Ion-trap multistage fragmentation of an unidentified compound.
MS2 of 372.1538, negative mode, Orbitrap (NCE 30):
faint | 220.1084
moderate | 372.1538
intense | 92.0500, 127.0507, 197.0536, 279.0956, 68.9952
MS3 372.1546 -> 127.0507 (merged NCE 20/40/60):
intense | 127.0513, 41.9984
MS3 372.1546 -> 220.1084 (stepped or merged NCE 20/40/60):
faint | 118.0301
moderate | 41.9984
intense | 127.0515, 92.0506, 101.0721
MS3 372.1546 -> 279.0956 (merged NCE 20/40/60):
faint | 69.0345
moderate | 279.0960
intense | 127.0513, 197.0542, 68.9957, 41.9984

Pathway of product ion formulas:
C17H21F3N3O3- -(C12H14F3NO)-> C5H7N2O2-
Question: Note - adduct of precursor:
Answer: [M-H]-
Question: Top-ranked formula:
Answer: C17H22F3N3O3
Question: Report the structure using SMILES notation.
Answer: CC(C)(NC(=O)C(F)(F)F)C(=O)N1CCC(O)(Cc2ccccn2)CC1
